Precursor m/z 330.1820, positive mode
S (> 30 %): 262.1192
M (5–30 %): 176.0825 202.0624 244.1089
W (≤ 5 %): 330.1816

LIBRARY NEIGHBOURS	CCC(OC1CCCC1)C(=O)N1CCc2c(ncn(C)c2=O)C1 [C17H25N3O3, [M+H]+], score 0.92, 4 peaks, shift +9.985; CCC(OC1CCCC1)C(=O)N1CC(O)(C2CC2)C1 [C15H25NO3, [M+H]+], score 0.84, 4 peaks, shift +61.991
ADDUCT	[M+H]+
NEUTRAL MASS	329.1739
FORMULA	C18H23N3O3
FRAGMENTS	262.1192 C13H16N3O3+, 244.1089 C13H14N3O2+, 176.0825 C9H10N3O+
SMILES	CCC(OC1CCCC1)C(=O)Nc1cccc(-c2nnc(C)o2)c1
INSTRUMENT	Bruker timsTOF Pro 2
COLLISION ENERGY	20 eV
CCS	189.8
